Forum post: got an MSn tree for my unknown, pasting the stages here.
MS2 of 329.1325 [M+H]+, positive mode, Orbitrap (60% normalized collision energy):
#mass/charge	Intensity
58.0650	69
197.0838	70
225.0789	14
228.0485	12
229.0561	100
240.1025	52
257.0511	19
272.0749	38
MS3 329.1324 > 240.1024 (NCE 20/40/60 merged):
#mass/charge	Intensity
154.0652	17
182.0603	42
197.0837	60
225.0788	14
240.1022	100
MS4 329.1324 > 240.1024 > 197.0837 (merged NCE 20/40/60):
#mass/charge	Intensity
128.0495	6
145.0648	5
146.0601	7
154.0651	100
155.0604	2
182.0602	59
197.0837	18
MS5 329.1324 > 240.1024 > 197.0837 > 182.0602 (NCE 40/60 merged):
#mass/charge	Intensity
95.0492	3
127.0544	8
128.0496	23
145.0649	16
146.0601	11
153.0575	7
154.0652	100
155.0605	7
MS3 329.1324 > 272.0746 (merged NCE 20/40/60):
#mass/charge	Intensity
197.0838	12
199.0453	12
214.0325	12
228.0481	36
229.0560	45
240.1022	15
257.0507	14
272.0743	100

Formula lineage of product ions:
C18H21N2O2S+ -(C3H7NS)-> C15H14NO2+ -(C2H3O)-> C13H11NO+ -(CH3)-> C12H8NO+
C18H21N2O2S+ -(C3H7N)-> C15H14NO2S+
Formula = C18H20N2O2S
Smiles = COc1ccc2nc3ccc(OC)cc3c(SCCCN)c2c1
